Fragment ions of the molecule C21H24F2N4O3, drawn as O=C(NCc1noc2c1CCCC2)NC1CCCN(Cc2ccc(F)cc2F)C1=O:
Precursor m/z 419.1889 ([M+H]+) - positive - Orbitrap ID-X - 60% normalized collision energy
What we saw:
70.0651:17%
79.0543:2%
81.0699:2%
124.0757:3%
127.0354:100%
153.1023:10%
154.0863:9%
196.0934:15%
